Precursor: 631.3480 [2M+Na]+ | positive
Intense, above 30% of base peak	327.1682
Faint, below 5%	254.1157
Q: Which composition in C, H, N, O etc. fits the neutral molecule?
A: C17H24N2O3
Q: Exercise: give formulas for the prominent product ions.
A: 327.1682 C17H24N2NaO3+, 254.1157 C14H17NNaO2+
Q: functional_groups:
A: amide, alcohol, benzene ring, piperidine
Q: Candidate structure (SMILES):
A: CNC(=O)CC1(O)CCCN(C(=O)c2cccc(C)c2C)C1
Q: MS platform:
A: Bruker timsTOF Pro 2
Q: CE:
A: stepped 20/40/60 eV
Q: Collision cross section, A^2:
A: 245.7
